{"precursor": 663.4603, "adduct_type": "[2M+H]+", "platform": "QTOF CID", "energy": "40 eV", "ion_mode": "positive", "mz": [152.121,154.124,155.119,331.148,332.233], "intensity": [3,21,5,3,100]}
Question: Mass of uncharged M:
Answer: 331.2260
Question: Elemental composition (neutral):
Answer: C19H29N3O2
Question: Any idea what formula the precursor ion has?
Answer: C38H59N6O4+
Question: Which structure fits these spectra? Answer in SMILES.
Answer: CN(C)Cc1cccc(NC(=O)C2COCCN2CC2CCC2)c1
